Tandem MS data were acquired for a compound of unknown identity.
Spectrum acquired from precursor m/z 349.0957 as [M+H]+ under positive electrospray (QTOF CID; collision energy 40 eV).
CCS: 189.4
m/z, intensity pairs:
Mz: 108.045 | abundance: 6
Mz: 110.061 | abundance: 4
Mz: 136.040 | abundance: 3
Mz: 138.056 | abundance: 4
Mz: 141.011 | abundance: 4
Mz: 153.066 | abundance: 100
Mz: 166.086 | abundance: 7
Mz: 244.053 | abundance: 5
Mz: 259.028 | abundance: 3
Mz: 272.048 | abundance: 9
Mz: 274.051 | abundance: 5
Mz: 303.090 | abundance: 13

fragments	303.090 C16H16ClN2O2+; 272.048 C15H11ClNO2+; 153.066 C7H9N2O2+
neutral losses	CH2O2 (formic acid (or H2O + CO)) to 303.090
formula	C17H17ClN2O4
rdbe	10
groups	carboxylic acid; amide; benzene ring; pyridine; aryl chloride
smiles	CCC(NC(=O)c1ccc(=O)n(C)c1)(C(=O)O)c1ccc(Cl)cc1
